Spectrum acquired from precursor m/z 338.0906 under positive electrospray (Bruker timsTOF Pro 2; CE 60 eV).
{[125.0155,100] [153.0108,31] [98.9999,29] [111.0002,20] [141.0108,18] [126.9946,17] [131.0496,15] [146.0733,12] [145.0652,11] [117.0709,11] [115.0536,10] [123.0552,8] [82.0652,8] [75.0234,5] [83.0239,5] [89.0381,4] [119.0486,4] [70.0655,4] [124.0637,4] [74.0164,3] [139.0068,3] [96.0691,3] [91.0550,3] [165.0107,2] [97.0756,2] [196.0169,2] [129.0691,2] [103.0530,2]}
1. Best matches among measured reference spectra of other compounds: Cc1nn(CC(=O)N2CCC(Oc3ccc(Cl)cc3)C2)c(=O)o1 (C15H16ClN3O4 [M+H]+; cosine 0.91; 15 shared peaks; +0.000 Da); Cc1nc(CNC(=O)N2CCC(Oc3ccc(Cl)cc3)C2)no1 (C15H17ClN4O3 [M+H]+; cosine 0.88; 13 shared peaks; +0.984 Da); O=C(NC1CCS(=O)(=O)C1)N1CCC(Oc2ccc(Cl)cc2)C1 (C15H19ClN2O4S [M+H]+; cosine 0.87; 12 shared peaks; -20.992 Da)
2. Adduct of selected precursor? [M+H]+
3. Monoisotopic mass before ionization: 337.0829
4. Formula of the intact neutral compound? C15H16ClN3O4
5. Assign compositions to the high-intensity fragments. 153.0108 C8H6ClO+, 141.0108 C7H6ClO+, 125.0155 C7H6Cl+, 111.0002 C6H4Cl+, 98.9999 C5H4Cl+
6. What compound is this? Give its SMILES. Cc1nn(CC(=O)N2CCC(Oc3cccc(Cl)c3)C2)c(=O)o1
